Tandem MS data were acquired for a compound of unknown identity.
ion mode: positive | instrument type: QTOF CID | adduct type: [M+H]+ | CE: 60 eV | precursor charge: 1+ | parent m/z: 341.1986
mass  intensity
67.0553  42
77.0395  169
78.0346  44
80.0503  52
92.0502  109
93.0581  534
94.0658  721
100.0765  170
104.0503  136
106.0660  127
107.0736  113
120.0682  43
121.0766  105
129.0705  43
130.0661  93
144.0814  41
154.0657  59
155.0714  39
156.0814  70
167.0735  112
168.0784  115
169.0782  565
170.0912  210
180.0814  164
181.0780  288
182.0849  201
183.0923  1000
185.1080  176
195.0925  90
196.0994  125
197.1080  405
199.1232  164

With [M+H]+ as the ion type, we get M = 341.1986 - 1.0073 = 340.1913.
Considering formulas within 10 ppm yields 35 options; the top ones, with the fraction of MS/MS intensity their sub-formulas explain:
C19H24N4O2 +4.1 ppm, 87%
C14H22F2N8 -6.5 ppm, 76%
C24H24N2 -7.7 ppm, 83%
C12H21FN10O +8.6 ppm, 81%
Anyone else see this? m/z 100.0765 fits C5H10NO+ from C19H24N4O2 but nothing from C24H24N2.
Fragment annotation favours C19H24N4O2, with a +4.1 ppm error and RDBE of 10.
Fragment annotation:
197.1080 C13H13N2+, loss of C6H12N2O2
183.0923 C12H11N2+, loss of C7H14N2O2
169.0782 C11H9N2+, loss of C8H16N2O2
94.0658 C6H8N+, loss of C13H17N3O2
93.0581 C6H7N+, loss of C13H18N3O2
Formula C19H24N4O2 - structure CC1OCCN(Cc2ccc(N(C)c3ccccc3)nc2)C1C(N)=O.
